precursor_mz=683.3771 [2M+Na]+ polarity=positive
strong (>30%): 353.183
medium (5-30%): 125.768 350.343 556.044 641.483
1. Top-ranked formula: C19H26N2O3
2. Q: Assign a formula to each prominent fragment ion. 353.183 C19H26N2NaO3+
3. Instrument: Bruker timsTOF Pro 2
4. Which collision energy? 20 eV
5. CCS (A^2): 297.1
